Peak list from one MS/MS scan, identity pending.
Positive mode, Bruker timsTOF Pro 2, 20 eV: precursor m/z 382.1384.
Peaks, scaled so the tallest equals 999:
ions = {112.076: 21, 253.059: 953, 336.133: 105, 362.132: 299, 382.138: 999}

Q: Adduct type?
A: [M+H]+
Q: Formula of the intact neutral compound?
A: C18H18F3N3O3
Q: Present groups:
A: carboxylic acid; amide; benzene ring; pyrrolidine; pyrazole; trifluoromethyl
Q: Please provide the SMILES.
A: Cc1ccccc1-n1ncc(C(=O)N2CCC(C)(C(=O)O)C2)c1C(F)(F)F
